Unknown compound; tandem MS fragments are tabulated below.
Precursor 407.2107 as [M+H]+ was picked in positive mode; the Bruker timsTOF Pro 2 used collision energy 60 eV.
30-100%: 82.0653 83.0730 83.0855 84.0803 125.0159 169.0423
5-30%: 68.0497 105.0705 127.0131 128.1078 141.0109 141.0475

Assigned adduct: [M+H]+. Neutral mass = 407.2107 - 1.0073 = 406.2034 Da.
Formula: C22H31ClN2O3, +2.7 ppm, RDBE 8 (one of 95 candidates at 10 ppm).
Fragment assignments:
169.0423 C9H10ClO+, loss of C13H22N2O2
125.0159 C7H6Cl+, loss of C15H26N2O3; chlorobenzyl
84.0803 C5H10N+, loss of C17H22ClNO3; tetrahydropyridinium (piperidine type)
83.0855 C6H11+, loss of C16H21ClN2O3
83.0730 C5H9N+, loss of C17H23ClNO3
82.0653 C5H8N+, loss of C17H24ClNO3
68.0497 C4H6N+, loss of C18H26ClNO3
Annotation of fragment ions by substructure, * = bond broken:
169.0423 *C(C)Oc1ccc(Cl)cc1C
125.0159 *c1ccc(Cl)cc1C
84.0803 *C1CCN(*)CC1
83.0855 *C1CCCCC1
Answer: C22H31ClN2O3, Cc1cc(Cl)ccc1OC(C)C(=O)N1CCC(NC(=O)C2CCCCC2)CC1
